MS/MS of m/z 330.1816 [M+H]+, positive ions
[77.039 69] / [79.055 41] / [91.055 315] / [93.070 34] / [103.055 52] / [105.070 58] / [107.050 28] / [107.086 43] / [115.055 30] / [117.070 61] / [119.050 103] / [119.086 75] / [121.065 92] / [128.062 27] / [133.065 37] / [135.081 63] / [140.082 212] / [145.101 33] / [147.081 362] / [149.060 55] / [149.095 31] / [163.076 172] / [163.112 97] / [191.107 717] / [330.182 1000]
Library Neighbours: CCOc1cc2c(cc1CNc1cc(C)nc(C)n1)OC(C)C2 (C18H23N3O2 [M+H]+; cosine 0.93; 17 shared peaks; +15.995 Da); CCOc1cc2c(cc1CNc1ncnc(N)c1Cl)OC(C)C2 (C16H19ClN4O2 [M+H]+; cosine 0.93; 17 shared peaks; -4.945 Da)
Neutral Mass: 329.1739
Formula: C18H23N3O3
Fragments: 191.107 C12H15O2+; 163.112 C11H15O+; 163.076 C10H11O2+; 147.081 C10H11O+; 140.082 C6H10N3O+; 121.065 C8H9O+; 119.050 C8H7O+; 91.055 C7H7+
Smiles: CCOc1cc2c(cc1CNc1cc(COC)ncn1)OC(C)C2
Name: N-[(5-ethoxy-2-methyl-2,3-dihydro-1-benzofuran-6-yl)methyl]-6-(methoxymethyl)pyrimidin-4-amine
Instrument: Bruker timsTOF Pro 2
Collision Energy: 20/40/60 eV combined
Ccs: 187.6
